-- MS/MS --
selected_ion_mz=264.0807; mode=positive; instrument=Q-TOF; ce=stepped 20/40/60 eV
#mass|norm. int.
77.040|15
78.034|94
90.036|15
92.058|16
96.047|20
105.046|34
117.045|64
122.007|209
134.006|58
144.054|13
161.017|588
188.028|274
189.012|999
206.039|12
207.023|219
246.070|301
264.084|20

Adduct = [M+H]+
Neutral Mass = 263.0728
Precursor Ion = C12H14N3O2S+
Fragments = 246.070 C12H12N3OS+, 189.012 C9H5N2OS+, 161.017 C8H5N2S+
Neutral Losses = H2O (water) to 246.070
Formula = C12H13N3O2S
Rdbe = 8
Groups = amide; alcohol; pyridine; thiazole
Smiles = c1ccnc(-c2nc(C(=O)NC(C)CO)cs2)c1
